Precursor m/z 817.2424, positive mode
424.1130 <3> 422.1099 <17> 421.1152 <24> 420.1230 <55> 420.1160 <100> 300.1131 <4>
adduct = [2M+Na]+
neutral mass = 397.1283
formula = C21H23N3OS2
rdbe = 12
smiles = O=C(c1csc(Cc2ccccc2)n1)N1CCCN(Cc2cccs2)CC1
instrument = Bruker timsTOF Pro 2
collision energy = 40 eV
ccs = 273.5
